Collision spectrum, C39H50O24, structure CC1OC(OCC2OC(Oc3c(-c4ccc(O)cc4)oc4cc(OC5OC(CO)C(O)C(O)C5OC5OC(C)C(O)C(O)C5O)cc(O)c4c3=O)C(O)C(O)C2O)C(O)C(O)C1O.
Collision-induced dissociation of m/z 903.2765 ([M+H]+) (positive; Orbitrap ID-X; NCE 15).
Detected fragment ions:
Product m/z,abundance,label
611.1599,11,
595.1667,8,C27H31O15+
449.1076,100,
293.1232,6,C12H21O8+
287.0554,31,
147.0649,5,C6H11O4+
129.0543,8,C6H9O3+
85.0280,8,C4H5O2+
